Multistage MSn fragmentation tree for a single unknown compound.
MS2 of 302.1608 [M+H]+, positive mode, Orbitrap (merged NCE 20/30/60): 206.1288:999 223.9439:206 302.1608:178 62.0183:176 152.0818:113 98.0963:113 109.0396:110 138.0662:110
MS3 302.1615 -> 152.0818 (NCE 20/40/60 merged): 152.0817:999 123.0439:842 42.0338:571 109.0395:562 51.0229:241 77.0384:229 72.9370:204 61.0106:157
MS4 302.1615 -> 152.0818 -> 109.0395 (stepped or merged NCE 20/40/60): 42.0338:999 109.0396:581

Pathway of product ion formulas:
C15H20N5O2+ -(C8H10N2O)-> C7H10N3O+ -(C2H5N)-> C5H5N2O+
- What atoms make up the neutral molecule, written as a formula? C15H19N5O2
- Connectivity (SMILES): N1(c2cc(=O)n(C)cn2)CCC(COc2cnccn2)CC1
